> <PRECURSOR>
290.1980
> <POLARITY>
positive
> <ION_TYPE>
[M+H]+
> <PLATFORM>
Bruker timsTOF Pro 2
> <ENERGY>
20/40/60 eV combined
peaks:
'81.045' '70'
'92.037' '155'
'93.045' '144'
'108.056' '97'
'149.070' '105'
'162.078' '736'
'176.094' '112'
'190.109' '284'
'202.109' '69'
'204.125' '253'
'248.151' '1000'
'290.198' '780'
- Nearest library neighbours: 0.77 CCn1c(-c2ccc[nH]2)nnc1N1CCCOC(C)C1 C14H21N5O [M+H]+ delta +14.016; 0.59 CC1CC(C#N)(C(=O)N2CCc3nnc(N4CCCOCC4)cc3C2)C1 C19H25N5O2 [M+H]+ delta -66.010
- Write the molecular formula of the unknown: C15H23N5O
- Assign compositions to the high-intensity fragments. 248.151 C12H18N5O+; 204.125 C10H14N5+; 190.109 C9H12N5+; 162.078 C7H8N5+; 92.037 C5H4N2+
- Determine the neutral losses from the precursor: C3H6 (propene) to 248.151
- Predicted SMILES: CC1CN(c2nnc(-c3ccc[nH]3)n2C(C)C)CCCO1
